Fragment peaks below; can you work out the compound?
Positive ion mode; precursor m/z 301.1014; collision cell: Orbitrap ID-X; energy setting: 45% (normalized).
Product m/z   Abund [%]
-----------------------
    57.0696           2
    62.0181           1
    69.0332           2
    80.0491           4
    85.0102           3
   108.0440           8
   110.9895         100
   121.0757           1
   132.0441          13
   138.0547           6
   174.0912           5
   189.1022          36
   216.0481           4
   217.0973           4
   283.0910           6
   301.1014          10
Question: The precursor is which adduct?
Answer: [M+H]+
Question: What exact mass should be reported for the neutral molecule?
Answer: 300.0932
Question: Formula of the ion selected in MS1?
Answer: C16H17N2O2S+
Question: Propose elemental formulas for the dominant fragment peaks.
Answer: 283.0910 C16H15N2OS+, 189.1022 C11H13N2O+, 174.0912 C11H12NO+, 132.0441 C8H6NO+, 110.9895 C5H3OS+
Question: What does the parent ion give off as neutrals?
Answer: H2O (water) to 283.0910
Question: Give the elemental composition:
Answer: C16H16N2O2S
Question: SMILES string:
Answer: Cc1cc(NC(=O)c2ccsc2)ccc1N1CCCC1=O
